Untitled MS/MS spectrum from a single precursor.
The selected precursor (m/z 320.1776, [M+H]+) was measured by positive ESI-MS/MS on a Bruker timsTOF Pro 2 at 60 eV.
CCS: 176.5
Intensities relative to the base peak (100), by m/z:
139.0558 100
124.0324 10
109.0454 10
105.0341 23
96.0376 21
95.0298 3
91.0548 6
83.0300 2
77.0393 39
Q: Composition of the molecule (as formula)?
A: C17H22FN3O2
Q: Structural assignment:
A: COc1ccc(CN2CCOCC2c2c(C)n[nH]c2C)cc1F
